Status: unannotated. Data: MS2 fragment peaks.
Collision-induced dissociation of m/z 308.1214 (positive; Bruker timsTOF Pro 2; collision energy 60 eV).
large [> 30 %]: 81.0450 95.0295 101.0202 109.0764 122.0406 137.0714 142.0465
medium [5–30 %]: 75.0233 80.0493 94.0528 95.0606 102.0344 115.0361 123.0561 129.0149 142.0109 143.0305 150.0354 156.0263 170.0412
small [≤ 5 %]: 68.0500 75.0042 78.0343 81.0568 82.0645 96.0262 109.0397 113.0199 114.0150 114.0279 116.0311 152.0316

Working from [M+H]+: M = 308.1214 - 1.0073 = 307.1141 Da.
Mass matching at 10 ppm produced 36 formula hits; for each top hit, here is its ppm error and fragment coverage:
C8H15F2N9S +0.7 ppm, 96%
C12H16F3N3O3 -0.8 ppm, 93%
C15H15F2N3O2 +2.9 ppm, 100%
C8H12F3N9O +7.9 ppm, 100%
Equally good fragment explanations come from C15H15F2N3O2 and C8H12F3N9O. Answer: C15H15F2N3O2, with +2.9 ppm error and RDBE 9.
Proposed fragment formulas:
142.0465 C7H6F2N+, loss of C8H10N2O2
137.0714 C7H9N2O+, loss of C8H7F2NO
122.0406 C7H5FN+, loss of C8H11FN2O2
109.0764 C6H9N2+, loss of C9H7F2NO2
101.0202 C5H3F2+, loss of C10H13N3O2
Q: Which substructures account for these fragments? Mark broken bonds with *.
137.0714 *C(=O)c1cc(CC)nn1C
109.0764 *c1cc(CC)nn1C
Compound: c1cc(F)c(F)c2c1N(C(=O)c1cc(CC)nn1C)CCO2; Formula: C15H15F2N3O2
